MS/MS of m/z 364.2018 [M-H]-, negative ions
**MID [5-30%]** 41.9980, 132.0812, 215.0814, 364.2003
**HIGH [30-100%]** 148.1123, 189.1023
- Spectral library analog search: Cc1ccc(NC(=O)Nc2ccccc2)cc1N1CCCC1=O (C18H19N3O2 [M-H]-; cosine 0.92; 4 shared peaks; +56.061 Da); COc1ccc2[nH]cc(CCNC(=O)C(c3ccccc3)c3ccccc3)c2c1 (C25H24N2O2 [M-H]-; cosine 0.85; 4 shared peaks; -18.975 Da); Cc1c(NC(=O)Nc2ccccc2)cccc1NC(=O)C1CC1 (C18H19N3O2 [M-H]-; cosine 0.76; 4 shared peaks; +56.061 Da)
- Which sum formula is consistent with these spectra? C22H27N3O2
- Give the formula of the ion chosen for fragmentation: C22H26N3O2-
- Functional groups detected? lactam, urea, benzene ring
- What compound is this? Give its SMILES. CC(C)(C)c1ccc(NC(=O)NCC2CC(=O)N(c3ccccc3)C2)cc1
- Instrument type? Orbitrap ID-X
- Collision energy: stepped or merged NCE 15/20/60
